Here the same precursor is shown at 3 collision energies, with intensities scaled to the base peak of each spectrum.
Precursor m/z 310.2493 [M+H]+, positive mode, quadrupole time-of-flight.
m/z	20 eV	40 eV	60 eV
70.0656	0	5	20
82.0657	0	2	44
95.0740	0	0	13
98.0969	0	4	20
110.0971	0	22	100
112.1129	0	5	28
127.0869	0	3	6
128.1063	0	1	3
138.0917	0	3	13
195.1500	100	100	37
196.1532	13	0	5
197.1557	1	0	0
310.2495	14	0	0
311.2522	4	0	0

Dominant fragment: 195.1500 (C11H19N2O+) at low energy, 110.0971 (C7H12N+) at high energy.
{"fragments": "195.1500 C11H19N2O+, 138.0917 C8H12NO+, 112.1129 C7H14N+, 110.0971 C7H12N+, 98.0969 C6H12N+, 95.0740 C6H9N+, 82.0657 C5H8N+, 70.0656 C4H8N+", "formula": "C17H31N3O2", "smiles": "C=CCNC(=O)CN1CCC(CN2CC(C)OC(C)C2)CC1", "name": "2-{4-[(2,6-dimethylmorpholin-4-yl)methyl]piperidin-1-yl}-N-(prop-2-en-1-yl)acetamide"}
